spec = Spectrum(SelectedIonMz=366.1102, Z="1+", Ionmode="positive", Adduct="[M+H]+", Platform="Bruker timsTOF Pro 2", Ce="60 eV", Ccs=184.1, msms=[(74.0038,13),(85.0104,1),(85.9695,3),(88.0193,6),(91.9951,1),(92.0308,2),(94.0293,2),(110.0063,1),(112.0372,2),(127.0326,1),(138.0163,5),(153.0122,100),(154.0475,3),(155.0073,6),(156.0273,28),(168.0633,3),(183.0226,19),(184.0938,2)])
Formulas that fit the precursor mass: C13H17F2N3O7 (-1.5 ppm), C14H18F3N3O3S (+2.3 ppm), C15H11F4N7 (+4.7 ppm); 112 CHNOPSFCl formulas within 10 ppm
Determine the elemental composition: C14H18F3N3O3S
What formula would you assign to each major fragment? 183.0226 C7H7N2O2S+, 168.0633 C6H9F3NO+, 154.0475 C5H7F3NO+, 153.0122 C6H5N2OS+, 138.0163 C4H3F3NO+
The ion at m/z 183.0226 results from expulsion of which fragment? C7H12F3NO
Propose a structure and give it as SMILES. CC1(C)CN(C(=O)Nc2nc3c(s2)COCC3)CC(C(F)(F)F)O1
